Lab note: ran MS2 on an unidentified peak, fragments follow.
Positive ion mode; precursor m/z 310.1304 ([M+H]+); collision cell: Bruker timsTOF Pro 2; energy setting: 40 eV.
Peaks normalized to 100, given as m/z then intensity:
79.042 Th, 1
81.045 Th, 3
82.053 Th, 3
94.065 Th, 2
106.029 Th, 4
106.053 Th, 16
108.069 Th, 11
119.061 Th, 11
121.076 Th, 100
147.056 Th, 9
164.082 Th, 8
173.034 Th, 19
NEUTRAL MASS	309.1226
PRECURSOR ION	C16H16N5O2+
FRAGMENTS	173.034 C9H5N2O2+; 121.076 C7H9N2+; 106.053 C6H6N2+
FORMULA	C16H15N5O2
RDBE	12
GROUPS	amide, pyridine, pyrrolidine, imidazole
SMILES	O=C(c1cc(-c2cccnc2)on1)N1CCCC1c1ncc[nH]1
NAME	3-{3-[2-(1H-imidazol-2-yl)pyrrolidine-1-carbonyl]-1,2-oxazol-5-yl}pyridine
